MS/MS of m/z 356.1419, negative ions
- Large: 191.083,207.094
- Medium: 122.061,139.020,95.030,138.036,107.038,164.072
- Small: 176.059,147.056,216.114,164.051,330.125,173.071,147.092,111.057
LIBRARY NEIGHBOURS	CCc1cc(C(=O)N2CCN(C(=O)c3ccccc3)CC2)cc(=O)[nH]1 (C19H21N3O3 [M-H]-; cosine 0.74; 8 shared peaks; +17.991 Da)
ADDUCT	[M-H]-
CANDIDATE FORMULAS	C11H22ClF2N7O2 (+0.1 ppm), C19H20FN3O3 (+0.9 ppm), C13H22F3N3O5 (-5.5 ppm); 67 CHNOPSFCl formulas within 10 ppm
FORMULA	C19H20FN3O3
FRAGMENTS	207.094 C11H12FN2O-; 191.083 C10H11N2O2-; 122.061 C7H8NO-
GROUPS	amide; benzene ring; pyridine; piperazine; aryl fluoride
SMILES	CCc1c[nH]c(=O)c(C(=O)N2CCN(C(=O)c3ccc(F)cc3)CC2)c1
INSTRUMENT	Bruker timsTOF Pro 2
COLLISION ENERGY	40 eV
CCS	192.1
